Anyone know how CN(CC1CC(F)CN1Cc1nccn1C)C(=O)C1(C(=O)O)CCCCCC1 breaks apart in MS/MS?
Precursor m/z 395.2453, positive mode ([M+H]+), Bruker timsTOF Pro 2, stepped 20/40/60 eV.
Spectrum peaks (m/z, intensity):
83.0608 = 5.1 C4H7N2+
94.0658 = 3.0
95.0609 = 97.4 C5H7N2+
102.0717 = 8.1 C5H9FN+
145.1143 = 11.1 C7H14FN2+
196.1258 = 24.0 C10H15FN3+
226.1609 = 16.3 C13H21FNO+
227.1675 = 85.9 C11H20FN4+
269.2034 = 5.3 C15H26FN2O+
331.2500 = 5.2
351.2559 = 100.0 C19H32FN4O+
395.2464 = 73.1 C20H32FN4O3+
CCS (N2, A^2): 188.8
